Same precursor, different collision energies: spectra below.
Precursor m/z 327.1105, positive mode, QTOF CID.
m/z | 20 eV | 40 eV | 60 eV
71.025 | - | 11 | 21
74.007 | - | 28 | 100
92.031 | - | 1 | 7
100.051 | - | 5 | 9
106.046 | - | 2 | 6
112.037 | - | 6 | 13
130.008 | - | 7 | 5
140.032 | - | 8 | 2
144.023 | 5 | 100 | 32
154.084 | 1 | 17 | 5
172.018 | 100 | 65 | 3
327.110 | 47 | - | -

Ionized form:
[M+H]+
Peak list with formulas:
172.018 C5H6N3O2S+, 154.084 C6H11F3N+, 144.023 C4H6N3OS+, 112.037 C3H5F3N+
What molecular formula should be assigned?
C11H17F3N4O2S
Give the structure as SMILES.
C(N(CC(C)C)C(=O)CSc1n[nH]c(=O)n1C)C(F)(F)F
